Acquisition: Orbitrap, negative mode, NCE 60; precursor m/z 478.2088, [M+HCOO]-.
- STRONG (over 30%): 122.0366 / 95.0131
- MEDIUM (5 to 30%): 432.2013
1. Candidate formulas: C14H33F2N7O2S2 (+0.2 ppm), C15H33ClFN5O6 (+0.6 ppm), C24H27N5O3 (-1.8 ppm), C13H29F2N7O7 (+2.2 ppm); 57 CHNOPSFCl formulas within 5 ppm
2. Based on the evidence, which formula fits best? C24H27N5O3
3. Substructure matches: amide; methoxy; tertiary amine; benzene ring; piperazine
4. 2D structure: COc1cc(OC)cc(C(=O)Nc2ccc(-c3ccc(N4CCN(C)CC4)nn3)cc2)c1
